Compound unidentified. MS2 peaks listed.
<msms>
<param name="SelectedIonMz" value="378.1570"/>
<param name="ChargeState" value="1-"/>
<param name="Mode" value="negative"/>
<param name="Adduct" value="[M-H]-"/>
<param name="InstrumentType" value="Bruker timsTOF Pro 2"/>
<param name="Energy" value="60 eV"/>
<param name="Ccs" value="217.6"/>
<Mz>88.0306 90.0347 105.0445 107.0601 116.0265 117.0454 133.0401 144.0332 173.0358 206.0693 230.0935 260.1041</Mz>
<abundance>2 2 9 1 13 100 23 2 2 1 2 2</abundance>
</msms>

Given [M-H]-, one obtains M = 378.1570 + 1.0073 = 379.1643 Da.
Entry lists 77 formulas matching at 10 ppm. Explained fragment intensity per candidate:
C20H21N5O3 -0.4 ppm, 100%
C15H22ClN9O +1.8 ppm, 100%
C14H22N9O2P +2.3 ppm, 100%
Rather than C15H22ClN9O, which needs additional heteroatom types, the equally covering C20H21N5O3 is selected (-0.4 ppm, RDBE 13).
Which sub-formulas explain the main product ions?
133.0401 C7H5N2O-, loss of C13H15N3O2
117.0454 C7H5N2-, loss of C13H15N3O3
105.0445 C6H5N2-, loss of C14H15N3O3
Final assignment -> N-{4-[2-(morpholin-4-yl)acetamido]phenyl}-1H-indazole-3-carboxamide, C20H21N5O3, O=C(CN1CCOCC1)Nc1ccc(NC(=O)c2n[nH]c3ccccc23)cc1
